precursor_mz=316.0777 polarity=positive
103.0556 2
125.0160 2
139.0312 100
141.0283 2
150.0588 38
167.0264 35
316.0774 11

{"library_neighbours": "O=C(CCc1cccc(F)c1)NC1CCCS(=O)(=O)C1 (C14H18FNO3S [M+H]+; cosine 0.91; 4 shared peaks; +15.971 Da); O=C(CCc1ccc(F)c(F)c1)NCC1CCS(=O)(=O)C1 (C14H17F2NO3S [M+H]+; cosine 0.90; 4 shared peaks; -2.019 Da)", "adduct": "[M+H]+", "candidate_formulas": "C14H18ClNO3S (+2.6 ppm), C20H13NOS (-4.3 ppm), C15H11ClFN5 (+5.5 ppm), C9H15F6NO2S (-7.4 ppm), C14H15ClFNO4 (+9.7 ppm); 60 CHNOPSFCl formulas within 10 ppm", "formula": "C14H18ClNO3S", "precursor_ion": "C14H19ClNO3S+", "fragments": "167.0264 C9H8ClO+; 150.0588 C5H12NO2S+; 139.0312 C8H8Cl+", "rdbe": "6", "smiles": "CC1C(NC(=O)CCc2ccccc2Cl)CCS1(=O)=O", "instrument": "Bruker timsTOF Pro 2", "collision_energy": "20 eV", "ccs": "169.1"}
